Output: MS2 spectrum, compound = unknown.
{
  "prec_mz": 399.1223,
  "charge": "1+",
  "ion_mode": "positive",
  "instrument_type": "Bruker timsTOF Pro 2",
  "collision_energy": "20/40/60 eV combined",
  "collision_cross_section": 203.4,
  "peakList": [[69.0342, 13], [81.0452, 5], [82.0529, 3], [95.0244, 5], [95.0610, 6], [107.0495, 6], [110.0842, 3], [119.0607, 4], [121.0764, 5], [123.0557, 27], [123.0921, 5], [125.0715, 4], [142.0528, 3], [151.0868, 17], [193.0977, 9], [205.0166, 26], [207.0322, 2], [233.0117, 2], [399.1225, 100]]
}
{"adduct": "[M+H]+", "precursor_ion": "C20H20ClN4O3+", "fragments": "205.0166 C10H6ClN2O+, 151.0868 C8H11N2O+, 123.0557 C6H7N2O+, 95.0610 C5H7N2+, 69.0342 C4H5O+", "formula": "C20H19ClN4O3", "rdbe": "13", "smiles": "CCn1nccc1C1OCCC1c1nc(-c2cc3cc(Cl)cc(C)c3o2)no1"}
